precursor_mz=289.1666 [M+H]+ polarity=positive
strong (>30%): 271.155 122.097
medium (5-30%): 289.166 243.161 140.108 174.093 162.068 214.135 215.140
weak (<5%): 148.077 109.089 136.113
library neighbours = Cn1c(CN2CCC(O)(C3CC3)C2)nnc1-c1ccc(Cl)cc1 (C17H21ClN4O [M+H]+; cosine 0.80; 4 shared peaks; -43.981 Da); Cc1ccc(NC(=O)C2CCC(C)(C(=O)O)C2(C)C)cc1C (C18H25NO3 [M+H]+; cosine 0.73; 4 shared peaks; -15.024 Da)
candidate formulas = C8H20N10S (0.0 ppm), C10H23F3N4S (-0.8 ppm), C15H20N4O2 (+2.4 ppm), C10H20F4N4O (+6.9 ppm); 15 CHNOPSFCl formulas within 10 ppm
formula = C15H20N4O2
precursor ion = C15H21N4O2+
fragments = 271.155 C15H19N4O+; 243.161 C14H19N4+; 174.093 C11H12NO+; 162.068 C8H8N3O+; 140.108 C8H14NO+; 122.097 C8H12N+; 109.089 C7H11N+
smiles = Cn1cc(-c2cc(CN3CCC(O)(C4CC4)C3)on2)cn1
instrument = Bruker timsTOF Pro 2
collision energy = 20 eV
ccs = 176.0
